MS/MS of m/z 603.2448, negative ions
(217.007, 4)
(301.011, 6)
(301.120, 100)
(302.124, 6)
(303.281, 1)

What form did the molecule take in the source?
[2M-H]-
Which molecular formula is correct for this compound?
C16H18N2O4
Q: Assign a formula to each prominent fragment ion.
301.120 C16H17N2O4-
MS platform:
Bruker timsTOF Pro 2
Collision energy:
20 eV
Collision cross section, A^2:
212.8
